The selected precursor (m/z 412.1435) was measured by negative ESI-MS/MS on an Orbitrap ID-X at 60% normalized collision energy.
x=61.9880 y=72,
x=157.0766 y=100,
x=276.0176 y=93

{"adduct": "[M+Cl]-", "neutral_mass": "377.1739", "formula": "C22H23N3O3", "fragments": "157.0766 C10H9N2-", "smiles": "O=C1Cc2cc(CCCC(=O)Nc3ccccc3N3CCCC3=O)ccc2N1"}
